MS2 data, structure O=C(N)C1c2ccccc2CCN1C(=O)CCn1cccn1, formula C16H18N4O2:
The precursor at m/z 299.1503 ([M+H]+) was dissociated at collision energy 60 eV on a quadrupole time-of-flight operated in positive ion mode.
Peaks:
Minor (≤ 5 %): 69.0455 [C3H5N2+], 115.0551 [C9H7+]
Moderate (5–30 %): 105.0705 [C8H9+], 117.0578 [C8H7N+]
Major (> 30 %): 132.0812 [C9H10N+]
